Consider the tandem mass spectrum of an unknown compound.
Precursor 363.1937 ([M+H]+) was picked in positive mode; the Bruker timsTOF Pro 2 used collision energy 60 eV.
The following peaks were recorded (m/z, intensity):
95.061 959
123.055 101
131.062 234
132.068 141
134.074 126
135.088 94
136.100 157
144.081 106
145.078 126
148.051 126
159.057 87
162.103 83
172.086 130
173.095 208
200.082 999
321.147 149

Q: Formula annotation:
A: C20H22N6O
Q: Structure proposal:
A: Cc1cc(C)n(-c2ccc(C(=O)Nc3ccc(N4CCCC4)nc3)cn2)n1
